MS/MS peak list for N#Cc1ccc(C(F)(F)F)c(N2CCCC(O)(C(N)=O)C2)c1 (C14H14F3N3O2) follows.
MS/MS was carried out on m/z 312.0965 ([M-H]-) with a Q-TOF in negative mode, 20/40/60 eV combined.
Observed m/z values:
over 30% at m/z 159.0367 [C9H4FN2-] 170.0223 [C8H3F3N-] 185.0334 [C8H4F3N2-] 249.0645 [C13H8F3N2-] 312.0966 [C14H13F3N3O2-].
5 to 30% at m/z 123.0560 [C6H7N2O-] 199.0485 [C9H6F3N2-] 294.0865 [C14H11F3N3O-].
CCS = 165.2
